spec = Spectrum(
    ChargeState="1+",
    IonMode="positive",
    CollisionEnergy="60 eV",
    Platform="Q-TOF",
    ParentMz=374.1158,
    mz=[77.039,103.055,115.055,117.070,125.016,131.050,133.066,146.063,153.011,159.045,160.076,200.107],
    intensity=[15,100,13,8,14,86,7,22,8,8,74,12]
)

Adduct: [M+H]+
Anyone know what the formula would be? C20H20ClNO4
Can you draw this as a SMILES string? O=C(O)c1ccccc1CCC(=O)N1CCC(Oc2ccccc2Cl)C1
